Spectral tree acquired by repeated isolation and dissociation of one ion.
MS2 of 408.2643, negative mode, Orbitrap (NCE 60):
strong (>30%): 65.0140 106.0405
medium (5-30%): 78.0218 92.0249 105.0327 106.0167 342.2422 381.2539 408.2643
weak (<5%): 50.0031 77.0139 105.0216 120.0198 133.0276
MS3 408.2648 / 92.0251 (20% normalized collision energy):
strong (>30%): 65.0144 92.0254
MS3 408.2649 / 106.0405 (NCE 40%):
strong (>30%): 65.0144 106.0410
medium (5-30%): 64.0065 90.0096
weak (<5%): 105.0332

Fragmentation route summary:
C25H34N3O2-, minus C21H32O2 gives C4H2N3-
C25H34N3O2-, minus C20H30O2 gives C5H4N3-
{"adduct": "[M-H]-", "formula": "C25H35N3O2", "name": "Zuranolone", "smiles": "CC1(O)CCC2C(CCC3C2CCC2(C)C(C(=O)Cn4cc(C#N)cn4)CCC32)C1"}
